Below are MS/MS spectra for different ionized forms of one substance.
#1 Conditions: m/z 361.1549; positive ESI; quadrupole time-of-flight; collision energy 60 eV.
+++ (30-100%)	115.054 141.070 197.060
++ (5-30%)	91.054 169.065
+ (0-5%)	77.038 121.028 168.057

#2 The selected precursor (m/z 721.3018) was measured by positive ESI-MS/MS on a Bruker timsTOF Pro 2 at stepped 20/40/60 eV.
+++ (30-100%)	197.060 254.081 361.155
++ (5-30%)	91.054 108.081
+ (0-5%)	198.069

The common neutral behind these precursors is 360.1476 from 361.1549 as [M+H]+; 360.1473 from 721.3018 as [2M+H]+.
{"formula": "C22H20N2O3", "fragments": "from the [2M+H]+ precursor, 361.155 C22H21N2O3+; 254.081 C15H12NO3+; 197.060 C13H9O2+; 108.081 C7H10N+; 91.054 C7H7+", "smiles": "c1(CNC(=O)CNC(=O)c2ccc(Oc3ccccc3)cc2)ccccc1", "name": "N-benzyl-2-[(4-phenoxyphenyl)formamido]acetamide"}
